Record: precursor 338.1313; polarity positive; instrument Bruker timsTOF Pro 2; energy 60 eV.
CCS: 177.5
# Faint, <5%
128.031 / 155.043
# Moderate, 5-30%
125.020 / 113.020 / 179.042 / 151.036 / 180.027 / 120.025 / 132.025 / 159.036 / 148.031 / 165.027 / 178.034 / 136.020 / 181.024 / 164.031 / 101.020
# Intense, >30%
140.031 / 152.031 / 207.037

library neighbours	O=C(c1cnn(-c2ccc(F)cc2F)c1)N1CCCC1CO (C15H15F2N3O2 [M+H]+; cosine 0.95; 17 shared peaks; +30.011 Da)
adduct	[M+H]+
formula	C16H17F2N3O3
fragments	207.037 C10H5F2N2O+; 179.042 C9H5F2N2+; 113.020 C6H3F2+
smiles	CCOC(=O)C(C)N(C)C(=O)c1cnn(-c2ccc(F)cc2F)c1
